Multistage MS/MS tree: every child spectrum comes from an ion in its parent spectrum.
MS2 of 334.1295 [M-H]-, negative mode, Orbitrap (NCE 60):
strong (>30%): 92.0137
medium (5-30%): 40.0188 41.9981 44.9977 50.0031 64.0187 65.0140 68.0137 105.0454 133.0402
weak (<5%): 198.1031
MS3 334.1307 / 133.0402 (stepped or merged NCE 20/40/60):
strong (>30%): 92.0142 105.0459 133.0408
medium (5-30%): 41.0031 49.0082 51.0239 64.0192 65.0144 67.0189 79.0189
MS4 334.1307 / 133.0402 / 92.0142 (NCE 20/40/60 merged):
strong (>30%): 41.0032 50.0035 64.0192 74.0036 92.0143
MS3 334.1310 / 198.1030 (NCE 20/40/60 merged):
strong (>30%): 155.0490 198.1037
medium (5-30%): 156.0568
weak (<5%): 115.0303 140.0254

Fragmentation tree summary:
C18H16N5O2-, minus C11H11N3O gives C7H5N2O-, minus C2H3N gives C5H2NO-
FORMULA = C18H17N5O2
SMILES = CC(C)n1ncc2ccc(NC(=O)c3cc(-c4ccco4)[nH]n3)cc21
NAME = 5-(furan-2-yl)-N-[1-(propan-2-yl)-1H-indazol-6-yl]-1H-pyrazole-3-carboxamide
